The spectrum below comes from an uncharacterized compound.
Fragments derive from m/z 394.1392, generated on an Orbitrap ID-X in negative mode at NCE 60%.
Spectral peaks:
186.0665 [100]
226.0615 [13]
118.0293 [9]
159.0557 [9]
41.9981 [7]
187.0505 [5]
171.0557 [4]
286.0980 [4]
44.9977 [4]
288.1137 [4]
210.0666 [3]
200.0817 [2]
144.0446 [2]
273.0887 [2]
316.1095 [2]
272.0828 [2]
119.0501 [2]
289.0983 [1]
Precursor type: [M+HCOO]-. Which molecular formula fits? C20H19N3O3. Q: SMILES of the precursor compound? COc1ccccc1CCC(=O)Nc1cnc(-c2cccc(O)c2)nc1.
